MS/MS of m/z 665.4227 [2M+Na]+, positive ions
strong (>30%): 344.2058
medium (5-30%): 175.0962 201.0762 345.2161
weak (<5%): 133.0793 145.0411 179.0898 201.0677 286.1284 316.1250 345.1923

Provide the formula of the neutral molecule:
C16H27N5O2
Formula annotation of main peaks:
344.2058 C16H27N5NaO2+; 201.0762 C10H9N4O+
What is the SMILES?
COCCC1(CNC(=O)NCCc2nnc3n2CCC3)CCC1
Instrument:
Bruker timsTOF Pro 2
CE:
60 eV
CCS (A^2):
255.2
